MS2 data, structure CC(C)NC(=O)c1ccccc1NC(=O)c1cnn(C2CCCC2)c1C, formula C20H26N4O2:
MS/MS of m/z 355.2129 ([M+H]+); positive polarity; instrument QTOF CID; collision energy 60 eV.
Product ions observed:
> 30 %: [109.040]
5–30 %: [140.028, 204.021, 269.155]
